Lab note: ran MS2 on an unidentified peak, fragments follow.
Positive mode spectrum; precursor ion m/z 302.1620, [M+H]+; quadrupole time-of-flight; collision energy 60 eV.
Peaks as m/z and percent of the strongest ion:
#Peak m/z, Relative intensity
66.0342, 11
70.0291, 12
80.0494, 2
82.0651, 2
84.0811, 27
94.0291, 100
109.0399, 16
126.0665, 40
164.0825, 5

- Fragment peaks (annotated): 126.0665 C5H8N3O+, 94.0291 C5H4NO+, 84.0811 C5H10N+
- Annotation, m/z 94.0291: C5H4NO+
- List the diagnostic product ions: 84.0811 = tetrahydropyridinium (piperidine type)
- Based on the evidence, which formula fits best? C15H19N5O2
- What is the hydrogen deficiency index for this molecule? 9
- Identify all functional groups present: amide; methoxy; piperidine; pyrimidine
- In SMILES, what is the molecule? COc1ccnc(NC2CCN(C(=O)c3ccc[nH]3)CC2)n1
